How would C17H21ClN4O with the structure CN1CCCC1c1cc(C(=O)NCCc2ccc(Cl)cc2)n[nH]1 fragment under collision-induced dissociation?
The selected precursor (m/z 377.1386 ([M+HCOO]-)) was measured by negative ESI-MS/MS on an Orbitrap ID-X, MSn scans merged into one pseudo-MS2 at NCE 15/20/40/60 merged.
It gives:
{40.0191, 5 C2H2N-; 41.9983, 51 CNO-; 44.9978, 6; 66.0348, 3 C4H4N-; 93.0458, 2 C5H5N2-; 107.0614, 2 C6H7N2-; 125.0163, 4 C7H6Cl-; 150.1036, 11 C8H12N3-; 193.1095, 33 C9H13N4O-; 331.1329, 100 C17H20ClN4O-}
